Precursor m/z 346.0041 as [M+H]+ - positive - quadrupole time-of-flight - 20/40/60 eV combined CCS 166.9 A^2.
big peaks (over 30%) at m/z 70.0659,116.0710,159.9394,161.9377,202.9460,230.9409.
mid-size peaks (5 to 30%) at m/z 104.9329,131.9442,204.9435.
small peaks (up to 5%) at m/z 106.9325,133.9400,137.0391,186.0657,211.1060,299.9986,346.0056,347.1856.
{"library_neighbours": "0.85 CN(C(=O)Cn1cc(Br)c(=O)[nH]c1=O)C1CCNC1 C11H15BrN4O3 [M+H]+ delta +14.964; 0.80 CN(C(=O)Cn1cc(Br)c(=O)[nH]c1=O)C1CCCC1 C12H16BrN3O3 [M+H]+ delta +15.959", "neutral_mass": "344.9960", "formula": "C11H12BrN3O5", "fragments": "230.9409 C6H4BrN2O3+, 202.9460 C5H4BrN2O2+, 116.0710 C5H10NO2+, 70.0659 C4H8N+", "smiles": "c1(=O)[nH]c(=O)n(CC(=O)N2CCCC2C(=O)O)cc1Br", "name": "(2R)-1-[2-(5-bromo-2,4-dioxo-1,2,3,4-tetrahydropyrimidin-1-yl)acetyl]pyrrolidine-2-carboxylic acid"}
